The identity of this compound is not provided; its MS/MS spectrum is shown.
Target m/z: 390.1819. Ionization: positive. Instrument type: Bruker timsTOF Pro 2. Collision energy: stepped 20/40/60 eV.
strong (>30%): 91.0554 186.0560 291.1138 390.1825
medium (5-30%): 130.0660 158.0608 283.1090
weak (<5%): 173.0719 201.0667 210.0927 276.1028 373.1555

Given [M+H]+, one obtains M = 390.1819 - 1.0073 = 389.1746 Da.
Filtering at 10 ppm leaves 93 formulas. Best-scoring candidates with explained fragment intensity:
C16H23N9OS 0.0 ppm, 100%
C18H26F3N3OS -0.6 ppm, 98%
C17H29Cl2N5O -0.8 ppm, 93%
C23H23N3O3 +1.8 ppm, 100%
C18H24ClN7O +4.0 ppm, 100%
Result: C23H23N3O3 (+1.8 ppm, RDBE 14). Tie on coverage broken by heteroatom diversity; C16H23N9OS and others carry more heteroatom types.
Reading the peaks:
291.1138 C18H15N2O2+, loss of C5H9NO
283.1090 C16H15N2O3+, loss of C7H9N
186.0560 C11H8NO2+, loss of C12H16N2O
158.0608 C10H8NO+, loss of C13H16N2O2
91.0554 C7H7+, loss of C16H17N3O3; benzyl/tropylium
Fragment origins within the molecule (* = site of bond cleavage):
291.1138 *C12CCC(=O)N1c1ccccc1C(=O)N2Cc1ccccc1
283.1090 *C(=O)c1ccccc1N1C(=O)CCC1(*)C(=O)NCC1CC1
91.0554 *Cc1ccccc1
Identified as C(c1ccccc1)N1C(=O)c2ccccc2N2C(=O)CCC12C(=O)NCC1CC1 (molecular formula C23H23N3O3).
